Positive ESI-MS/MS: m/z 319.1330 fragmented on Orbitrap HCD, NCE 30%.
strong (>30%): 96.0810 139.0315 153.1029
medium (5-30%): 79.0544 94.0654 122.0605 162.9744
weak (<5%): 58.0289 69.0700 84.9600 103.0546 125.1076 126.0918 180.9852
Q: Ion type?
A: [M+H]+
Q: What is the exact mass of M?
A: 318.1247
Q: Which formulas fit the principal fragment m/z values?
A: 139.0315 C8H8Cl+; 126.0918 C7H12NO+; 96.0810 C6H10N+; 94.0654 C6H8N+; 79.0544 C6H7+
Q: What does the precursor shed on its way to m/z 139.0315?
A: C8H12N4O
Q: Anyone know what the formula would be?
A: C16H19ClN4O
Q: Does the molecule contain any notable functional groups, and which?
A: amide; benzene ring; aryl chloride
Q: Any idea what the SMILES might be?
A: CC(c1ccc(Cl)cc1)N(C)C(=O)C1CCc2n[nH]nc2C1
